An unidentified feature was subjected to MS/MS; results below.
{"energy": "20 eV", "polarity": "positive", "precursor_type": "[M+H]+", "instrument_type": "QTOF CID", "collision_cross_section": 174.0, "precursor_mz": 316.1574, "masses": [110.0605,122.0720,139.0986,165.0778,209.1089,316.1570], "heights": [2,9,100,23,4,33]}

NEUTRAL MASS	315.1495
PRECURSOR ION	C16H19FN5O+
FRAGMENTS	209.1089 C11H14FN2O+, 165.0778 C7H9N4O+
FORMULA	C16H18FN5O
RDBE	10
GROUPS	urea, benzene ring, aryl fluoride
SMILES	O=C(NCc1nnc2n1CCC2)NC1(c2ccccc2F)CC1
